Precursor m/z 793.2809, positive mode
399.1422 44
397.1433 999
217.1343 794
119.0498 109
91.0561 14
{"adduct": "[2M+H]+", "formula": "C21H21ClN4O2", "precursor_ion": "C42H43Cl2N8O4+", "fragments": "217.1343 C13H17N2O+; 119.0498 C8H7O+", "groups": "amide; tertiary amine; benzene ring; piperazine; aryl chloride", "smiles": "Cc1ccc(C(=O)N2CCN(Cc3nnc(-c4ccccc4Cl)o3)CC2)cc1", "instrument": "Bruker timsTOF Pro 2", "collision_energy": "stepped 20/40/60 eV", "ccs": "269.0"}
